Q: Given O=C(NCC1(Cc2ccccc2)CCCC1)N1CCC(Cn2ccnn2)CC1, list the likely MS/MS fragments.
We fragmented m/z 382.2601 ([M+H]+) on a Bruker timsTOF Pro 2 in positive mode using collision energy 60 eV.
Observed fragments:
Tall (over 30%) | 97.0399 [C4H5N2O+],98.0968 [C6H12N+]
Medium (5 to 30%) | 79.0546 [C6H7+],81.0701 [C6H9+],91.0544 [C7H7+],96.0808 [C6H10N+]
Short (up to 5%) | 69.0703 [C5H9+],165.1030 [C9H13N2O+]
Ion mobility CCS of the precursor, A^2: 187.9
